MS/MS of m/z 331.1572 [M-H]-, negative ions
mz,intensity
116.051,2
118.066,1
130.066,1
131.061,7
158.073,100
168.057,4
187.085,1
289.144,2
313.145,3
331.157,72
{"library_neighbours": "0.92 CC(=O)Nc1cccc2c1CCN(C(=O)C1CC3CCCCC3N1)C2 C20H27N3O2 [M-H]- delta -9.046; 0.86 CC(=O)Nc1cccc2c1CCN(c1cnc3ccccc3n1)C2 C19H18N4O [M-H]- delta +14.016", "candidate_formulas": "C13H26F2O7 (-0.6 ppm), C20H20N4O (+2.3 ppm), C14H27F3O3S (+3.5 ppm), C17H26F2O2S (+7.0 ppm); 41 CHNOPSFCl formulas within 10 ppm", "formula": "C20H20N4O", "fragments": "313.145 C20H17N4-, 168.057 C10H6N3-, 158.073 C9H8N3-, 131.061 C8H7N2-", "smiles": "CC(=O)Nc1cccc2c1CCN(c1nc3ccccc3nc1C)C2", "instrument": "Bruker timsTOF Pro 2", "collision_energy": "stepped 20/40/60 eV", "ccs": "188.9"}
